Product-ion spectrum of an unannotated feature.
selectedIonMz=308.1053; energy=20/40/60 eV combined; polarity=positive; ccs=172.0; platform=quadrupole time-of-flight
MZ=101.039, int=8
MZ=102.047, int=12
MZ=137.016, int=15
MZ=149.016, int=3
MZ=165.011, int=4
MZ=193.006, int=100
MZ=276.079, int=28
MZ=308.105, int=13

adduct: [M+H]+
formula: C16H18ClNO3
smiles: COC1CCN(C(=O)c2oc3ccc(Cl)cc3c2C)CC1
